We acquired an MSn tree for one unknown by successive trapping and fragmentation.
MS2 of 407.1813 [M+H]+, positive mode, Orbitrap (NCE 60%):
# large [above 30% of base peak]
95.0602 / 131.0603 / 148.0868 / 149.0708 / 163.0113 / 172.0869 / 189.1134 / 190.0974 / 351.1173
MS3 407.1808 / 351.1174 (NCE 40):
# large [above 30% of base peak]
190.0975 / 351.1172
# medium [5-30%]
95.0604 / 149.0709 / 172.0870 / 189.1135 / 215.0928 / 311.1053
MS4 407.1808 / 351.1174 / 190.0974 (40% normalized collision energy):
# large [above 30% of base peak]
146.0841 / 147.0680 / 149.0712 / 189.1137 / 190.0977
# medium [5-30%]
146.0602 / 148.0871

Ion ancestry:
C19H22F3N6O+, minus C4H8 gives C15H14F3N6O+
{"formula": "C19H21F3N6O", "smiles": "Cc1cc(C)n(-c2ccc(NC(=O)c3cnn(C(C)(C)C)c3C(F)(F)F)cn2)n1"}
